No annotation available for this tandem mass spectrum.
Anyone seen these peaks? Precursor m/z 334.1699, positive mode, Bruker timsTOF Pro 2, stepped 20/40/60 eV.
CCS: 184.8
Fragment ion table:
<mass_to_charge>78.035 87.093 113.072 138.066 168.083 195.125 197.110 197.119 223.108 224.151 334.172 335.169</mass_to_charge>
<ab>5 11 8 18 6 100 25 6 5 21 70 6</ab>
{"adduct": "[M+H]+", "fragments": "224.151 C10H18N5O+, 197.110 C10H17N2S+, 195.125 C9H15N4O+, 138.066 C6H8N3O+, 87.093 C4H11N2+", "formula": "C16H23N5OS", "smiles": "CCn1cc(NC(=O)NCC(C)N2CCc3sccc3C2)cn1"}
